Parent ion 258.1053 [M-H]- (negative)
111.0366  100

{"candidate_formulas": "C14H14FN3O (+1.9 ppm), C17H13N3 (+6.3 ppm), C10H20ClF2NO2 (-9.6 ppm); 15 CHNOPSFCl formulas within 10 ppm", "formula": "C14H14FN3O", "smiles": "CC(NC(=O)Nc1ccncc1F)c1ccccc1", "name": "3-(3-fluoropyridin-4-yl)-1-[(1R)-1-phenylethyl]urea", "instrument": "Bruker timsTOF Pro 2", "collision_energy": "40 eV", "ccs": "172.5"}
